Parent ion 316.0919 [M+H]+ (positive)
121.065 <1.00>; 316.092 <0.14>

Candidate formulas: C16H14FN3OS (+1.5 ppm), C7H14F5N3O5 (-2.3 ppm), C14H16F2NO3P (+3.3 ppm), C12H20ClF2NO2S (-8.0 ppm), C10H19ClFN3O3S (+8.4 ppm); 55 CHNOPSFCl formulas within 10 ppm. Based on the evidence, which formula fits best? C16H14FN3OS. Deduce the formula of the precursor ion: C16H15FN3OS+. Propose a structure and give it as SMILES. COc1cccc(CSc2nnc(-c3ccccc3F)[nH]2)c1. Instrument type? Bruker timsTOF Pro 2. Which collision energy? 20 eV. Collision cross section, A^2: 169.0.
